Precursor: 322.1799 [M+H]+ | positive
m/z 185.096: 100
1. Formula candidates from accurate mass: C21H23NO2 (-0.8 ppm), C14H23N7S (-2.9 ppm), C16H23F4NO (+3.3 ppm); 14 CHNOPSFCl formulas within 5 ppm
2. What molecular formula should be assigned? C21H23NO2
3. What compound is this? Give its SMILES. CCOc1ccc2ccccc2c1CNCC(O)c1ccccc1
4. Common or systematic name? 2-{[(2-ethoxynaphthalen-1-yl)methyl]amino}-1-phenylethanol
5. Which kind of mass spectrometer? Orbitrap ID-X
6. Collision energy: 15% (normalized)
